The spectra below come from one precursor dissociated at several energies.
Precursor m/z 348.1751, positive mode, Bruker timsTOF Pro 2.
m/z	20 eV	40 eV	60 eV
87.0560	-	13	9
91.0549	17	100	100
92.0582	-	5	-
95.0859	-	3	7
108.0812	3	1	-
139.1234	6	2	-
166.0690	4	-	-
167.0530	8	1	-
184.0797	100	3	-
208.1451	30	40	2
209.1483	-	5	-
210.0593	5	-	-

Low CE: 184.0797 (C9H14NOS+) most intense. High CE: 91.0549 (C7H7+) most intense.
Question: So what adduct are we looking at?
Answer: [M+H]+
Question: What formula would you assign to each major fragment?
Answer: 208.1451 C11H18N3O+; 184.0797 C9H14NOS+; 91.0549 C7H7+; 87.0560 C3H7N2O+
Question: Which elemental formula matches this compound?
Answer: C18H25N3O2S
Question: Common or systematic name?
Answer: 1-[(4-cyanocyclohexyl)methyl]-3-(2-phenylmethanesulfinylethyl)urea
Question: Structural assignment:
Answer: N#CC1CCC(CNC(=O)NCCS(=O)Cc2ccccc2)CC1
